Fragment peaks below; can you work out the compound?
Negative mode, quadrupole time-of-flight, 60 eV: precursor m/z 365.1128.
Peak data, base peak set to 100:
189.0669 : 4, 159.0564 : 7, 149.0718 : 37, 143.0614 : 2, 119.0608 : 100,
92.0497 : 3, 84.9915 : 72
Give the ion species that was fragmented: [M-H]-. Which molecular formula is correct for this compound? C18H17F3N2O3. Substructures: amide; benzene ring; pyridine; trifluoromethyl. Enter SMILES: c1(CCC(=O)Nc2cnc3c(c2)COCC3)ccccc1OC(F)(F)F.
